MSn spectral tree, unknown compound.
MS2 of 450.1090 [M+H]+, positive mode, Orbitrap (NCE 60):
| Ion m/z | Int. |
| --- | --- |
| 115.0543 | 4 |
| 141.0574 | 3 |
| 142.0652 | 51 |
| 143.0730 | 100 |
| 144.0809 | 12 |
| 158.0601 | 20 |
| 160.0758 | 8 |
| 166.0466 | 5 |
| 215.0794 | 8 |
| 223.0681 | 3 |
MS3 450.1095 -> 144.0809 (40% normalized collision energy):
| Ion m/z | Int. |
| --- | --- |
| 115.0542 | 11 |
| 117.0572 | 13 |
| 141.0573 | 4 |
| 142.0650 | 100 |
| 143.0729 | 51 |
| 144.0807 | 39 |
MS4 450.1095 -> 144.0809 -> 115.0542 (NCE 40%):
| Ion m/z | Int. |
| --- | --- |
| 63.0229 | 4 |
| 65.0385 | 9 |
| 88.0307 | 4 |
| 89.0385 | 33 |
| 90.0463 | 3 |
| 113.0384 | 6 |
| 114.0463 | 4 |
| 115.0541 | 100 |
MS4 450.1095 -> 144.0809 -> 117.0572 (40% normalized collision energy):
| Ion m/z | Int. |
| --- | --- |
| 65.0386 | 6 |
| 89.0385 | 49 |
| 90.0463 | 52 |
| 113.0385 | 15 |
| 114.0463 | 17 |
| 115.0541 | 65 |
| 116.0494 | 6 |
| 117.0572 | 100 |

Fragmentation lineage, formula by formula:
C21H19F3N3O3S+ -(C11H9F3N2O3S)-> C10H10N+ -(CH3N)-> C9H7+
C21H19F3N3O3S+ -(C11H9F3N2O3S)-> C10H10N+ -(C2H3)-> C8H7N+
{"formula": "C21H18F3N3O3S", "smiles": "Cc1ccc2ncccc2c1S(=O)(=O)N1CCNC(=O)C1c1ccc(C(F)(F)F)cc1"}
